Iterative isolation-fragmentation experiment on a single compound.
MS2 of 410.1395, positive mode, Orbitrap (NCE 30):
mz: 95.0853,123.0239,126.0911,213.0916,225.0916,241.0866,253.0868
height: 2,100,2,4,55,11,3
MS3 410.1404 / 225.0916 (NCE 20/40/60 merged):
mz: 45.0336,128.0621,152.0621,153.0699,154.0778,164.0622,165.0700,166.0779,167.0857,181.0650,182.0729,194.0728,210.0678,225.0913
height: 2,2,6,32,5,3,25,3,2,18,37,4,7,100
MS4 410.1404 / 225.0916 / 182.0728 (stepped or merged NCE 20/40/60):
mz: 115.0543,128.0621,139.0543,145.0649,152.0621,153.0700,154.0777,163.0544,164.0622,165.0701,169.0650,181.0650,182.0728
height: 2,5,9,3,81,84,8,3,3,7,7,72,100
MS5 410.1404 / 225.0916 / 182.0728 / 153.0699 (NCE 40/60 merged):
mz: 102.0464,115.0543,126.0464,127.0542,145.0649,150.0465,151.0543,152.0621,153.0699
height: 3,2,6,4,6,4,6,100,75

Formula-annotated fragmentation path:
C23H21FNO5+, minus C8H8FNO3 gives C15H13O2+, minus C2H3O gives C13H10O+, minus CHO gives C12H9+
Question: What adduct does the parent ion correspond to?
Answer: [M+H]+
Question: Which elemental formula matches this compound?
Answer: C23H20FNO5
Question: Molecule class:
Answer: Naphthalenes
Question: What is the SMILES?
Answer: c1c(OC)ccc2cc(OCC3(C(=O)O)CN(C(=O)c4ccc(F)cc4)C3)ccc12
